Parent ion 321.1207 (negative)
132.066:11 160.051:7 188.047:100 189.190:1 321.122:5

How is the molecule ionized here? [M-H]-. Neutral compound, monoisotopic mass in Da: 322.1277. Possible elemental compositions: C14H18N4O5 (+0.8 ppm), C14H26O4S2 (+2.3 ppm), C11H19FN4O6 (-2.8 ppm), C14H18F4N2O2 (-7.6 ppm), C13H19N6O2P (-8.5 ppm); 50 CHNOPSFCl formulas within 10 ppm. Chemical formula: C14H18N4O5. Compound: 2-[N-(2-methoxyethyl)-2-{5-methyl-7-oxo-4H,7H-pyrazolo[1,5-a]pyrimidin-6-yl}acetamido]acetic acid. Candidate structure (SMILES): COCCN(CC(=O)O)C(=O)Cc1c(C)[nH]c2ccnn2c1=O. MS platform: Bruker timsTOF Pro 2. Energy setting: 20 eV. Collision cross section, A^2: 169.4.
